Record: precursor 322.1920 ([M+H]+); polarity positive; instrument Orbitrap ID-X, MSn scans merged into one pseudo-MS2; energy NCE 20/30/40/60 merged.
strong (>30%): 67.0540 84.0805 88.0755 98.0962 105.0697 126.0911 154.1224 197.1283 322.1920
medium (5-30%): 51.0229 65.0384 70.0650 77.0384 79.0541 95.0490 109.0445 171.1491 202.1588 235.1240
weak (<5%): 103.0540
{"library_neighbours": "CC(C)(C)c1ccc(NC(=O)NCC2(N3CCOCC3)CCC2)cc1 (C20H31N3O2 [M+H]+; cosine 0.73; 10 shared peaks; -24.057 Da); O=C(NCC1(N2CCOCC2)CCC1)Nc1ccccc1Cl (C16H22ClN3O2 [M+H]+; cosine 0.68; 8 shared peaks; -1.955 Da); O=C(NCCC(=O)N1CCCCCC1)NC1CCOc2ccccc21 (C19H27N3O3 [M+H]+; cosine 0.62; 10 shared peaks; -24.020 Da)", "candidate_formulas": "C17H24FN3O2 (-1.7 ppm), C20H23N3O (+1.9 ppm), C12H24F5N3O (+2.4 ppm), C18H28NO2P (-3.2 ppm), C12H27N5O3S (+3.9 ppm); 9 CHNOPSFCl formulas within 5 ppm", "formula": "C17H24FN3O2", "fragments": "197.1283 C10H17N2O2+; 154.1224 C9H16NO+; 126.0911 C7H12NO+; 105.0697 C8H9+; 98.0962 C6H12N+; 88.0755 C4H10NO+; 84.0805 C5H10N+; 67.0540 C5H7+", "diagnostic_ions": "109.0445 = fluorobenzyl", "smiles": "O=C(NCc1ccc(F)cc1)NCC1(N2CCOCC2)CCC1"}
